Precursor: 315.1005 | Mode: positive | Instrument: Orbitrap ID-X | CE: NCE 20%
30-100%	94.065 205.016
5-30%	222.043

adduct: [M+H]+
formula: C16H15ClN4O
groups: amide, benzene ring, pyrazole, aryl chloride
smiles: CC(NC(=O)c1cn[nH]c1-c1cccc(Cl)c1)c1ccc[nH]1
